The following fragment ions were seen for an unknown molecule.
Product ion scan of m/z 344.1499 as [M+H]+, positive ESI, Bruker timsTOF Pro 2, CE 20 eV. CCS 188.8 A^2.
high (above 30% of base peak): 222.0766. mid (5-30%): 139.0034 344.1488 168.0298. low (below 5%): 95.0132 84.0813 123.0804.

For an [M+H]+ ion, the uncharged species has mass 344.1499 - 1.0073 = 343.1426 Da.
For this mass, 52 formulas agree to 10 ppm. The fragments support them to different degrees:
C12H21N7O3S -0.1 ppm, 100%
C16H22FNO6 -1.4 ppm, 100%
C19H21NO5 +1.9 ppm, 100%
Fragment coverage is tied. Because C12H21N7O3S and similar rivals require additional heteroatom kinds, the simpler C19H21NO5 is chosen (+1.9 ppm; RDBE 10).
Annotated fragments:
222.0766 C11H12NO4+, loss of C8H10O
168.0298 C7H6NO4+, loss of C12H16O
139.0034 C6H3O4+, loss of C13H19NO
Q: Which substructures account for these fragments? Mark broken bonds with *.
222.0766 *C1CCN(C(=O)c2ccc(C(=O)O)o2)CC1
139.0034 *C(=O)c1ccc(C(=O)O)o1
Candidate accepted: Cc1ccc(C)c(OC2CCN(C(=O)c3ccc(C(=O)O)o3)CC2)c1, C19H21NO5.
